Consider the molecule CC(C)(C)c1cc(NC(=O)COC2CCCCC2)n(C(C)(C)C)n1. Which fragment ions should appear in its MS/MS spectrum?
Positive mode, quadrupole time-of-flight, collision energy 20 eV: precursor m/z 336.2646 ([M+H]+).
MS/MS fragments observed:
[180.114,55];[198.124,369];[280.203,999];[336.265,87]
